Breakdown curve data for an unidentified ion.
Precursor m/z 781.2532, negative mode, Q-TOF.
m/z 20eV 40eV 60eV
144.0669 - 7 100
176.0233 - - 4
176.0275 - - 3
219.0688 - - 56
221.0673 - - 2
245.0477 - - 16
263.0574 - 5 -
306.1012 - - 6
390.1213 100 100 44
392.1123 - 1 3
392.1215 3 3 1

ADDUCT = [2M-H]-
FRAGMENTS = 219.0688 C12H12ClN2-, 144.0669 C6H10NO3-
FORMULA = C19H22ClN3O4
SMILES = Cc1nn(-c2ccc(Cl)cc2)c(C)c1CC(=O)N1CCOC(CC(=O)O)C1
